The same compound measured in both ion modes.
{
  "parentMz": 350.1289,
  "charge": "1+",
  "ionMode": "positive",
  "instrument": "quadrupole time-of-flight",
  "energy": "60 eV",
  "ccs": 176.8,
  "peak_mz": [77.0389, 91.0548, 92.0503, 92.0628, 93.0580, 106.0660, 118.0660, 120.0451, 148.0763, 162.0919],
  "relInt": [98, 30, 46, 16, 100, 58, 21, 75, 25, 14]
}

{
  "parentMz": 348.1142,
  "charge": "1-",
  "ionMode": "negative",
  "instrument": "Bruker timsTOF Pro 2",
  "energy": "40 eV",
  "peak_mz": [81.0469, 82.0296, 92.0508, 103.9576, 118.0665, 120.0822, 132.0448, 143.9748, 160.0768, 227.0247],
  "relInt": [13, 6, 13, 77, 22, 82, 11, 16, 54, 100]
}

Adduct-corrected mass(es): 349.1216 from 350.1289 as [M+H]+, 349.1215 from 348.1142 as [M-H]-.
FORMULA: C15H19N5O3S
FRAGMENTS: from the [M-H]- precursor, 227.0247 C7H7N4O3S-, 160.0768 C10H10NO-, 120.0822 C8H10N-, 118.0665 C8H8N-, 103.9576 C2O3S-
SMILES: CCN(C(=O)CS(=O)(=O)Cc1nnnn1C1CC1)c1ccccc1
